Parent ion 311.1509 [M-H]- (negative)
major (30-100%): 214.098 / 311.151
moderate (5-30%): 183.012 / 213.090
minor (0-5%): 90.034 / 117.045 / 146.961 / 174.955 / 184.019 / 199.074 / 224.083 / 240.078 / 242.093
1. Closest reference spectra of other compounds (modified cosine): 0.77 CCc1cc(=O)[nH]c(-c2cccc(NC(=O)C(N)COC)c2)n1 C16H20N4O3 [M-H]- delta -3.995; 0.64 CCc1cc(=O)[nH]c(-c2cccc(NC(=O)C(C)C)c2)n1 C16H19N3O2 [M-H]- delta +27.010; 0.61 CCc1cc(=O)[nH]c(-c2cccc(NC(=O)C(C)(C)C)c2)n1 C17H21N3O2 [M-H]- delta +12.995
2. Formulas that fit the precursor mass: C17H20N4O2 (-1.4 ppm), C9H22ClFN8O (-2.4 ppm), C10H17FN10O (+3.5 ppm); 16 CHNOPSFCl formulas within 5 ppm
3. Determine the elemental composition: C17H20N4O2
4. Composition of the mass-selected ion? C17H19N4O2-
5. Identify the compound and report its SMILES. CCc1cc(=O)nc(-c2cccc(NC(=O)C3CCCN3)c2)[nH]1
6. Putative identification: N-[3-(4-ethyl-6-oxo-1,6-dihydropyrimidin-2-yl)phenyl]pyrrolidine-2-carboxamide
7. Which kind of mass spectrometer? Orbitrap ID-X
8. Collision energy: stepped or merged NCE 20/45/60
